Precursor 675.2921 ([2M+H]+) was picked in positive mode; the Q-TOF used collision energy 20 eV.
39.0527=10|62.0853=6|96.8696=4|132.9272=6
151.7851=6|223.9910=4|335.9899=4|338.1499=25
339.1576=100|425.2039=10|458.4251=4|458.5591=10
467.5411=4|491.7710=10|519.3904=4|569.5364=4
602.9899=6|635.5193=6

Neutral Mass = 337.1426
Formula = C19H19N3O3
